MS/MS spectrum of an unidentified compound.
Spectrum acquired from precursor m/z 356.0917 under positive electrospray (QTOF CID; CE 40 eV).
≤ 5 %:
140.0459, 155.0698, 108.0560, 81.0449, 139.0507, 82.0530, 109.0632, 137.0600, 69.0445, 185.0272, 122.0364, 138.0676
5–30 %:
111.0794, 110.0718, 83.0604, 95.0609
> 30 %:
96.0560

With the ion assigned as [M+H]+, the free molecule has mass 356.0917 - 1.0073 = 355.0844.
Entry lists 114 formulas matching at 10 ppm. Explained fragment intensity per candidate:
C12H11F2N7O4 +1.0 ppm, 100%
C14H17N3O6S +1.7 ppm, 100%
C15H13N7O2S -2.0 ppm, 100%
Fragment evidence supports C14H17N3O6S and C12H11F2N7O4 equally; accepted formula C14H17N3O6S at +1.7 ppm with RDBE 8.
Fragment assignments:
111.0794 C7H11O+, loss of C7H7N3O5S
110.0718 C5H8N3+, loss of C9H10O6S
96.0560 C4H6N3+, loss of C10H12O6S
95.0609 C5H7N2+, loss of C9H11NO6S
83.0604 C4H7N2+, loss of C10H11NO6S
It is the C14H17N3O6S compound drawn as COc1cc(OC)cc(S(=O)(=O)NC(C(=O)O)c2ccnn2C)c1.
